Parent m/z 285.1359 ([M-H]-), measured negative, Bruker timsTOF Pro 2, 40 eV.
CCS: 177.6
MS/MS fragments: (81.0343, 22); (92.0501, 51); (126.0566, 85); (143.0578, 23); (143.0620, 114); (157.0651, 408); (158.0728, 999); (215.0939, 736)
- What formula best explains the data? C15H18N4O2
- Moieties: amide, benzene ring, pyrazole
- Inferred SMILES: CCCC(=O)NCC(=O)Nc1ccn(-c2ccccc2)n1
